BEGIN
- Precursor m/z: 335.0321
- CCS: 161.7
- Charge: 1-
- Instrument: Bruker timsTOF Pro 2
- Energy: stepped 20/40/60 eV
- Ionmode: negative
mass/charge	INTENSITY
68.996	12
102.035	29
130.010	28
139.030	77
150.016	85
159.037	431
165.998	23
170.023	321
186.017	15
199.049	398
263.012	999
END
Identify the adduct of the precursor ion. [M-H]-
What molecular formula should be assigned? C12H11F3N2O4S
Annotated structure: CN(CCC(=O)O)S(=O)(=O)c1ccc(C(F)(F)F)c(C#N)c1
Common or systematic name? 3-[N-methyl-3-cyano-4-(trifluoromethyl)benzenesulfonamido]propanoic acid
